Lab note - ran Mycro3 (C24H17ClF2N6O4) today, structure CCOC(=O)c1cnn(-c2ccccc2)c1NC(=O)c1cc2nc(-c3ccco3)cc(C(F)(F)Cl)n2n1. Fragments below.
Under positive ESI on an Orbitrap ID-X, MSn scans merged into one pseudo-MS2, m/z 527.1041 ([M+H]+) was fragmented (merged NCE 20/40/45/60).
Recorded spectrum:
527.1045; 19 C24H18ClF2N6O4+ | 481.0633; 20 C22H12ClF2N6O3+ | 314.0146; 31 | 258.0876; 51 C13H12N3O3+ | 230.0564; 64 C11H8N3O3+ | 212.0458; 91 C11H6N3O2+ | 187.0504; 23 | 186.0664; 100 C10H8N3O+ | 131.0604; 27 | 130.0288; 24
114.0339; 19 | 75.0229; 23 C6H3+
